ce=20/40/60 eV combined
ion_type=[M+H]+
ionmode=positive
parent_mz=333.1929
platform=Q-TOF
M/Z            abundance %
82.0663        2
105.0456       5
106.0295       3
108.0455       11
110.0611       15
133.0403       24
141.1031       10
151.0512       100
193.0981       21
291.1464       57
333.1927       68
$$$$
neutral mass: 332.1848
formula: C17H24N4O3
smiles: n1oc(C)c(CN(C)C(=O)NCc2ccc(OCCC)nc2)c1C
